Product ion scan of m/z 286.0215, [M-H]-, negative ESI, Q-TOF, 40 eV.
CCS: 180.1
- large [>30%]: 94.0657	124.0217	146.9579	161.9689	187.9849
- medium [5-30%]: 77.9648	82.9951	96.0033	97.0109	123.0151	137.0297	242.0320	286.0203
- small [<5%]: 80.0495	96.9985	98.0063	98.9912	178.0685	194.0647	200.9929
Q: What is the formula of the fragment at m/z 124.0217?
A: C6H6NS-
Q: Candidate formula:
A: C11H13NO4S2
Q: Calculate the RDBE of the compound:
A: 6
Q: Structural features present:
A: carboxylic acid; sulfonamide; pyrrolidine; thiophene
Q: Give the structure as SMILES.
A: O=C(O)C1CC2CCC1N2S(=O)(=O)c1ccsc1
